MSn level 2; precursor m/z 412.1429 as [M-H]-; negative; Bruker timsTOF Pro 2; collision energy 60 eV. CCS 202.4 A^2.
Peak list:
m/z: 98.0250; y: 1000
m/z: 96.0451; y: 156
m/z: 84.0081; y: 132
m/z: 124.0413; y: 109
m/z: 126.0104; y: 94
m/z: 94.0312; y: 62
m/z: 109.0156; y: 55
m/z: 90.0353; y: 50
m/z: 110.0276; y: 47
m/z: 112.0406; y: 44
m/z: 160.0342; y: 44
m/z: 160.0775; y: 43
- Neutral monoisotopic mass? 413.1506
- Formula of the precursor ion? C22H23ClN3O3-
- Major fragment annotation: 98.0250 C4H4NO2-, 96.0451 C5H6NO-, 84.0081 C3H2NO2-
- What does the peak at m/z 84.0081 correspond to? C3H2NO2-
- Molecular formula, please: C22H24ClN3O3
- DBE: 12
- Translate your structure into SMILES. Cc1cc(C)c(NC(=O)CNC(=O)C2CC(=O)N(c3ccccc3Cl)C2)c(C)c1
- Compound: 2-{[1-(2-chlorophenyl)-5-oxopyrrolidin-3-yl]formamido}-N-(2,4,6-trimethylphenyl)acetamide
